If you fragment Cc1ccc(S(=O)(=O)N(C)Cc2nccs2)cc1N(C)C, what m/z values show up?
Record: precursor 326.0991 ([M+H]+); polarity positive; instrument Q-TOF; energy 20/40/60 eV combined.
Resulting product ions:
98.006;1000 C4H4NS+
326.099;565 C14H20N3O2S2+
134.097;522 C9H12N+
295.058;477 C13H15N2O2S2+
231.096;180
187.045;174
118.065;170 C8H8N+
119.073;162 C8H9N+
227.085;157 C10H15N2O2S+
216.072;130
91.054;125 C7H7+
228.092;114 C10H16N2O2S+
77.039;78 C6H5+
133.089;72 C9H11N+
93.070;65 C7H9+
94.066;65
